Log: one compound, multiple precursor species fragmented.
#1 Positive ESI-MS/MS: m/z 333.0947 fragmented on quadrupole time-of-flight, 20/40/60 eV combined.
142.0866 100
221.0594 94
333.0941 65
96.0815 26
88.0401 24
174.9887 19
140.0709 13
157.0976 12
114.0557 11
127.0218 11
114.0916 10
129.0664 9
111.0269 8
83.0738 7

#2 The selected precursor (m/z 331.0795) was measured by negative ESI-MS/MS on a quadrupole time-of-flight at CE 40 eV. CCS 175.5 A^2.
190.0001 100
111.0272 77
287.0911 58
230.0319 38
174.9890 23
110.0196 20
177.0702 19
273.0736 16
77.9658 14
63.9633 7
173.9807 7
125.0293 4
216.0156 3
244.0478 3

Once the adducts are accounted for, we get 332.0874 from 333.0947 as [M+H]+; 332.0868 from 331.0795 as [M-H]-.
FORMULA: C13H20N2O4S2
FRAGMENTS: from the [M+H]+ precursor, 221.0594 C7H13N2O4S+; 174.9887 C6H7O2S2+; 142.0866 C7H12NO2+; 96.0815 C6H10N+; 88.0401 C3H6NO2+
SMILES: Cc1cc(C)c(S(=O)(=O)NC2CCN(CC(=O)O)CC2)s1
NAME: 2-[4-(3,5-dimethylthiophene-2-sulfonamido)piperidin-1-yl]acetic acid
